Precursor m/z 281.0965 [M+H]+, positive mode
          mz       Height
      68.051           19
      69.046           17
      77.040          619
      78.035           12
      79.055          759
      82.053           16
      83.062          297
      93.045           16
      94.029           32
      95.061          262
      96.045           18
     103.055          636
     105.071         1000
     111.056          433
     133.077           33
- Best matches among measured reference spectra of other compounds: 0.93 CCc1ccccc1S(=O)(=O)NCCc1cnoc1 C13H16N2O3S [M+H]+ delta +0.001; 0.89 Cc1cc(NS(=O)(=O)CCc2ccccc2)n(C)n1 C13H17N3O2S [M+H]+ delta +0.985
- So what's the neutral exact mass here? 280.0882
- Assigned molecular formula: C13H16N2O3S
- Ion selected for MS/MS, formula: C13H17N2O3S+
- Peaks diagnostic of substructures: 77.040 = phenyl
- Degrees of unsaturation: 7
- Canonical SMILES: CCc1cccc(S(=O)(=O)NCCc2cnoc2)c1
- Which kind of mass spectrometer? Bruker timsTOF Pro 2
- Energy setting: 40 eV
- Collision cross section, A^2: 168.2
